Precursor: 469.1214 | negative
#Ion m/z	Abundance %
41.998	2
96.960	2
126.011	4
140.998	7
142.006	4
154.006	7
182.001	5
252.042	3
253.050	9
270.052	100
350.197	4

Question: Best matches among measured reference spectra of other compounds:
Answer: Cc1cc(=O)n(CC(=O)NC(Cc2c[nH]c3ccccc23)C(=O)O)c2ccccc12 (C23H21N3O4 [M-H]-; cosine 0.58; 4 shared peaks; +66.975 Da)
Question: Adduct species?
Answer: [M+Cl]-
Question: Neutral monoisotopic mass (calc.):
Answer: 434.1521
Question: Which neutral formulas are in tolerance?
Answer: C21H24ClFN4O3 (-0.2 ppm), C21H27Cl2F3N2 (+3.8 ppm), C18H31Cl2F3N2S (-3.9 ppm); 113 CHNOPSFCl formulas within 5 ppm
Question: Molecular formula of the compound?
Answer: C21H24ClFN4O3
Question: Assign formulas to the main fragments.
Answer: 253.050 C10H10ClN4O2-
Question: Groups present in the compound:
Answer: amide, tertiary amine, urea, benzene ring, piperazine, aryl fluoride, aryl chloride
Question: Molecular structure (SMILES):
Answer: CC1CN(Cc2ccc(F)cc2)CCN1C(=O)COc1ccc(Cl)cc1NC(N)=O
Question: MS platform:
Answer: Orbitrap ID-X
Question: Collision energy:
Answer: 60% (normalized)
